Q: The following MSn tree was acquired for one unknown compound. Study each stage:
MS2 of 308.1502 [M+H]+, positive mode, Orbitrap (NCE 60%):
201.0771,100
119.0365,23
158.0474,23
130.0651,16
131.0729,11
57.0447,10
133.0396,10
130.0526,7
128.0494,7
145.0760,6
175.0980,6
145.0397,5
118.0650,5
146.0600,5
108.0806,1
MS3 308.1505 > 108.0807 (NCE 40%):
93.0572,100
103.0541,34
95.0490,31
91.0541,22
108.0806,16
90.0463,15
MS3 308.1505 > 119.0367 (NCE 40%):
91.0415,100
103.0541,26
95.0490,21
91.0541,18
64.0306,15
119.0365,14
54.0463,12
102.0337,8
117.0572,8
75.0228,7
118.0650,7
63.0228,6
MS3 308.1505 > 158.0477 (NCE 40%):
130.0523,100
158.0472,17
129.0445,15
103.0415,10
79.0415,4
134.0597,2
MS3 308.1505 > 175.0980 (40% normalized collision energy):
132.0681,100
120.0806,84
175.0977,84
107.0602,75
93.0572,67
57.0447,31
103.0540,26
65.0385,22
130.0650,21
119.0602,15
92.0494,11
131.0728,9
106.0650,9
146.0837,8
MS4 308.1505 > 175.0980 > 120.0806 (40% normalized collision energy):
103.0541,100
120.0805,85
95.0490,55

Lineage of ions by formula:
C17H18N5O+ -(C10H8N4O)-> C7H10N+
C17H18N5O+ -(C10H13N4)-> C7H5NO+
C17H18N5O+ -(C8H7NO)-> C9H11N4+ -(CHN3)-> C8H10N+
{"formula": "C17H17N5O", "name": "DDX3-IN-1", "smiles": "Cc1cn(-c2ccc(NC(=O)Nc3ccccc3C)cc2)nn1"}
